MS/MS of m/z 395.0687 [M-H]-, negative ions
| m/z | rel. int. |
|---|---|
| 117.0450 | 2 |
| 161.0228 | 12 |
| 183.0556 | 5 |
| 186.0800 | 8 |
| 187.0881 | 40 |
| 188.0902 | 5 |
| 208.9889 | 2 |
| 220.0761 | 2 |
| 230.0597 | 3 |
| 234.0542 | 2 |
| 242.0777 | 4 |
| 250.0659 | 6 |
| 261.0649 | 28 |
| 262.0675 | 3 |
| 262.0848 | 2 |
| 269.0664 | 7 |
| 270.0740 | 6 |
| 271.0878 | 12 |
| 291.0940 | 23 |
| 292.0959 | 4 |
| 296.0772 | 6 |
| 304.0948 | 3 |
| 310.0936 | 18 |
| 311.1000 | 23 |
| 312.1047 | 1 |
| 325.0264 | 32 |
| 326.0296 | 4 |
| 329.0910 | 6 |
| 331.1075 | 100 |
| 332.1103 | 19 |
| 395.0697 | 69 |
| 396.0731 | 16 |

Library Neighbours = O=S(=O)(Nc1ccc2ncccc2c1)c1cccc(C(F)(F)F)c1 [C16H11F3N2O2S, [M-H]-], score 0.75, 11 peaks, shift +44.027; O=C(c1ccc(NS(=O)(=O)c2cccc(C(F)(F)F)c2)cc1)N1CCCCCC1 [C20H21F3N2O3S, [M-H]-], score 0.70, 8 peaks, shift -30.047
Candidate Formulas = C18H15F3N2O3S (+1.1 ppm), C23H12F4O2 (-3.4 ppm), C16H22Cl2O7 (+4.3 ppm), C15H19F2O8P (-6.5 ppm); 223 CHNOPSFCl formulas within 10 ppm
Formula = C18H15F3N2O3S
Smiles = c1cc(C(F)(F)F)ccc1S(=O)(=O)Nc1cccc(-c2nc(C)c(C)o2)c1
Instrument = Bruker timsTOF Pro 2
Collision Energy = 40 eV
Ccs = 192.5
